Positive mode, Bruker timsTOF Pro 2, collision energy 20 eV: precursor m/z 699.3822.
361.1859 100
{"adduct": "[2M+Na]+", "formula": "C16H26N4O4"}
